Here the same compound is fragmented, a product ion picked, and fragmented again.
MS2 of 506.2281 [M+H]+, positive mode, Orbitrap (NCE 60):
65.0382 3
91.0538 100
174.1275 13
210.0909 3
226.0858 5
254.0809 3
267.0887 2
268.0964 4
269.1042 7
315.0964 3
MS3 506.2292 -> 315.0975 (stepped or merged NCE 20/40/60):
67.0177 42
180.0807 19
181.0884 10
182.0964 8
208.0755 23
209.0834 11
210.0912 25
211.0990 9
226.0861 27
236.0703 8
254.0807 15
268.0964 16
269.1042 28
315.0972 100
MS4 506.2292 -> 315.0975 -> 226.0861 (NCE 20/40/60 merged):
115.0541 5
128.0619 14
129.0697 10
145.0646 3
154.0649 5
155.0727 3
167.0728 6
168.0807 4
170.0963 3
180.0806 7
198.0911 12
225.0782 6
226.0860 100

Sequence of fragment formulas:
C28H32N3O6+ -(C12H17NO)-> C16H15N2O5+ -(C2H3NO3)-> C14H12NO2+
FORMULA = C28H31N3O6
CLASS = Benzylpiperidines
NAME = Benidipine
SMILES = COC(=O)C1=C(C)NC(C)=C(C(=O)OC2CCCN(Cc3ccccc3)C2)C1c1cccc([N+](=O)[O-])c1
